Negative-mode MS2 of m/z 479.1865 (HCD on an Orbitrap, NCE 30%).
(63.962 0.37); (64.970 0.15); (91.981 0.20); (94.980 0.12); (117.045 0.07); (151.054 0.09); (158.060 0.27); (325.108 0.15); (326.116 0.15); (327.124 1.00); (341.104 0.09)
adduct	[M-H]-
formula	C24H28N6O3S
fragments	91.981 CH2NO2S-; 64.970 HO2S-; 63.962 O2S-
smiles	Cc1cc2cc(Oc3ccnc(Nc4cccc(CS(=O)(=O)NCCN(C)C)c4)n3)ccc2[nH]1
name	Sulfatinib
